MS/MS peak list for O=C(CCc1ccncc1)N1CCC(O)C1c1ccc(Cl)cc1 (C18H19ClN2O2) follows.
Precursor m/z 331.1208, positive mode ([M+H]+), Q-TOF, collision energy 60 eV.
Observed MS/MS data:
77.039[8];
78.034[6];
79.055[5];
93.058[2];
106.066[100]
Collision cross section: 176.6
